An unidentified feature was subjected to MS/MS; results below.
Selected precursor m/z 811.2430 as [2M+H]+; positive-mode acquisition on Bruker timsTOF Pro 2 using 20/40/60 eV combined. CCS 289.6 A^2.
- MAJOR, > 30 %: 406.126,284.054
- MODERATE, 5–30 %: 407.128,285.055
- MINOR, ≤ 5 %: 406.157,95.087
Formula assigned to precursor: C38H47N6O6S4+
What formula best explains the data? C19H23N3O3S2
Q: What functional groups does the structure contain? amide, sulfonamide, benzene ring, thiazole
Suggested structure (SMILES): CN(C)S(=O)(=O)c1ccc(-c2csc(NC(=O)C3CC4CCC3C4)n2)cc1
